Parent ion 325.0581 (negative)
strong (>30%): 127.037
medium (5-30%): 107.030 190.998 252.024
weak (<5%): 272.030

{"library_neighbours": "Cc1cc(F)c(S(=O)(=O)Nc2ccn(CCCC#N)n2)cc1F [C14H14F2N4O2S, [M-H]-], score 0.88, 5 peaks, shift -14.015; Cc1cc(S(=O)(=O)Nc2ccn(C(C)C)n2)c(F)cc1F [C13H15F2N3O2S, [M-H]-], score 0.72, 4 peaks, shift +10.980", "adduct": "[M-H]-", "formula": "C13H12F2N4O2S", "smiles": "Cc1cc(F)c(S(=O)(=O)Nc2ccn(CCC#N)n2)cc1F", "instrument": "Bruker timsTOF Pro 2", "collision_energy": "40 eV", "ccs": "171.4"}
